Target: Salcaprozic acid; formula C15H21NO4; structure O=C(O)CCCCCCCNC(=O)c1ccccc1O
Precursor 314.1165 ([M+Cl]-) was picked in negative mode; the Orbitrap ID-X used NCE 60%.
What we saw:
TALL (30-100%) | 93.0346 [C6H5O-], 118.0301 [C7H4NO-], 158.1193 [C8H16NO2-]
